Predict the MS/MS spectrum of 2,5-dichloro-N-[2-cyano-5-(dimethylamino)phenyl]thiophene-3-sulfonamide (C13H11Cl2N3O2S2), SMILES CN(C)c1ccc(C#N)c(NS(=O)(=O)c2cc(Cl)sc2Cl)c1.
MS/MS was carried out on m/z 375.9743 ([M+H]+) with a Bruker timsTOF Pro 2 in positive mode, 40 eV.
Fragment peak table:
[(161.0954,1000) / (119.0610,287) / (146.0721,153) / (261.0131,57) / (226.0440,40) / (160.0877,37) / (227.0501,34) / (133.0764,27) / (132.0682,25)]
Collision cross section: 183.6
